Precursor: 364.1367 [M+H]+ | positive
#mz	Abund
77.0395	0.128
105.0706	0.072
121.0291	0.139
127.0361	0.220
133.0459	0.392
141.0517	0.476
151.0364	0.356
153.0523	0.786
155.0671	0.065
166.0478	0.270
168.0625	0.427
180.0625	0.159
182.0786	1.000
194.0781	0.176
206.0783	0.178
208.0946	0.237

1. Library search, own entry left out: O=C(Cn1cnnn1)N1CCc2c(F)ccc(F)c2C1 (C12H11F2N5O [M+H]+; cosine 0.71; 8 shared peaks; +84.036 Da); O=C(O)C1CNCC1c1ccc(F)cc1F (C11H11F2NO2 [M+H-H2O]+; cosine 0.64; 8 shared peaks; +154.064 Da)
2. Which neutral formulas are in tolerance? C19H19F2NO4 (+3.3 ppm), C16H24Cl2FN3O (+3.8 ppm), C22H18FNO3 (+6.5 ppm); 93 CHNOPSFCl formulas within 10 ppm
3. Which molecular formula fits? C19H19F2NO4
4. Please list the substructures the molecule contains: carboxylic acid, alcohol, tertiary amine, benzene ring, aryl fluoride
5. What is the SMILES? O=C(O)c1ccc(OCC(O)CN2CCc3c(F)cc(F)cc3C2)cc1
6. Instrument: Bruker timsTOF Pro 2
7. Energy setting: 60 eV
8. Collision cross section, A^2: 186.1
